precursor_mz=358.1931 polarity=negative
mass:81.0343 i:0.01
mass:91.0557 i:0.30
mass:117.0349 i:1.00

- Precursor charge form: [M-H]-
- Neutral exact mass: 359.1998
- Formula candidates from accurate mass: C23H25N3O (+1.7 ppm), C22H30ClNO (-3.4 ppm), C12H25N9O4 (-7.2 ppm); 38 CHNOPSFCl formulas within 10 ppm
- Which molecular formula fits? C23H25N3O
- Ring/double-bond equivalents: 13
- Which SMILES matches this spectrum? O=C(Nc1cnn(CC2CC2)c1)C(CCc1ccccc1)c1ccccc1
- Instrument: Bruker timsTOF Pro 2
- Collision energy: 60 eV
- Collision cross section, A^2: 202.2
